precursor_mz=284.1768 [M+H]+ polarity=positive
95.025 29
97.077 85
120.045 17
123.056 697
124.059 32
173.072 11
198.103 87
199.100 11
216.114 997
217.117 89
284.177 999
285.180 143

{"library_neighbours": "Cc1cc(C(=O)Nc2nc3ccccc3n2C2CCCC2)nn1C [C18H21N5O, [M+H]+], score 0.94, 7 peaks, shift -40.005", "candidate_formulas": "C14H22FN3O2 (-0.3 ppm), C15H26NO2P (-2.1 ppm), C17H21N3O (+3.7 ppm), C11H23F2N3O3 (-4.3 ppm); 14 CHNOPSFCl formulas within 10 ppm", "formula": "C17H21N3O", "smiles": "CCn1cc(C(=O)N(CC2CCC2)c2ccccc2)cn1", "instrument": "Bruker timsTOF Pro 2", "collision_energy": "20 eV", "ccs": "168.7"}
